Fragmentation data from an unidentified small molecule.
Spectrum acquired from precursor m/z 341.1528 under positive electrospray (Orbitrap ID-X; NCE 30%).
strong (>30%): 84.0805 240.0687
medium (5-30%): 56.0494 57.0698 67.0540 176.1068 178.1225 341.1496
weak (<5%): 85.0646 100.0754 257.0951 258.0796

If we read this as [M+H]+, the neutral should be 341.1528 - 1.0073 = 340.1455 Da.
Accurate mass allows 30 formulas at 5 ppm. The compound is C16H24N2O4S (-0.5 ppm, 6 rings plus double bonds).
Which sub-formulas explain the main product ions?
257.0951 C11H17N2O3S+, loss of C5H8O
240.0687 C11H14NO3S+, loss of C5H11NO
178.1225 C11H16NO+, loss of C5H9NO3S
176.1068 C11H14NO+, loss of C5H11NO3S
85.0646 C5H9O+, loss of C11H16N2O3S
84.0805 C5H10N+, loss of C11H15NO4S
67.0540 C5H7+, loss of C11H18N2O4S
57.0698 C4H9+, loss of C12H16N2O4S; butyl cation
56.0494 C3H6N+, loss of C13H19NO4S
For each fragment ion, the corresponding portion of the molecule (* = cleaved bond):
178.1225 *c1ccc(NC(=O)C(C)(C)C)cc1
176.1068 *c1ccc(NC(=O)C(C)(C)C)cc1
57.0698 *C(C)(C)C
Confirmed: CC(C)(C)C(=O)Nc1ccc(S(=O)(=O)NCC2CCCO2)cc1 (C16H24N2O4S).
